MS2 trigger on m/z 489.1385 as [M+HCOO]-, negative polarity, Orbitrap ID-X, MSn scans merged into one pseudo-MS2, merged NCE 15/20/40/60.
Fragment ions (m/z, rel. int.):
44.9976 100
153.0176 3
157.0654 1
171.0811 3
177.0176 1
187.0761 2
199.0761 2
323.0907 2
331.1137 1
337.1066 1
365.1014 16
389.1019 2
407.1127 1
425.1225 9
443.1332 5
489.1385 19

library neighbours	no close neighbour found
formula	C24H25FO5S
class	Carbohydrates and carbohydrate conjugates
name	Canagliflozin
smiles	Cc1ccc(C2OC(CO)C(O)C(O)C2O)cc1Cc1ccc(-c2ccc(F)cc2)s1
